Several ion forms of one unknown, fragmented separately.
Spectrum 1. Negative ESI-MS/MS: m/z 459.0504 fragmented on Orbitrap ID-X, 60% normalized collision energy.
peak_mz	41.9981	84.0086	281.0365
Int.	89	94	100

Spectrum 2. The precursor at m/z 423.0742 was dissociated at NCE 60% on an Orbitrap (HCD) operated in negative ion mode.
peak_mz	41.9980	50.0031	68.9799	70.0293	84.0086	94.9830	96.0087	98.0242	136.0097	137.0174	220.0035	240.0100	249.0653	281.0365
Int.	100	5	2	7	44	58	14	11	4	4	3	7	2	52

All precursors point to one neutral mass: 424.0810 from 459.0504 as [M+Cl]-; 424.0815 from 423.0742 as [M-H]-.
Which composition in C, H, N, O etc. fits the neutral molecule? C18H15F3N4O3S. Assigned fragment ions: from the [M-H]- precursor, 281.0365 C13H8F3N2S-; 98.0242 C4H4NO2-; 96.0087 C4H2NO2-; 84.0086 C3H2NO2-; 41.9980 CNO-. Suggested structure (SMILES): O=C(NCC1CNC(=O)O1)c1cc2c(C)nn(-c3cccc(C(F)(F)F)c3)c2s1.
